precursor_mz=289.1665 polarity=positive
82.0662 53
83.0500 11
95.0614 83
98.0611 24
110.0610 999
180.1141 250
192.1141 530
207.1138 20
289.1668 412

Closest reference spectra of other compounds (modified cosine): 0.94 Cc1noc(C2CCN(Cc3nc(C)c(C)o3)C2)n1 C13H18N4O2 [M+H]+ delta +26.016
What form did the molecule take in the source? [M+H]+
Elemental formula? C15H20N4O2
Write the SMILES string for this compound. Cc1nc(CN2CCC(c3nc(C4CC4)no3)C2)oc1C
Which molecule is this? 3-cyclopropyl-5-{1-[(4,5-dimethyl-1,3-oxazol-2-yl)methyl]pyrrolidin-3-yl}-1,2,4-oxadiazole
MS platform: Bruker timsTOF Pro 2
Energy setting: stepped 20/40/60 eV
Collision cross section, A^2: 166.7
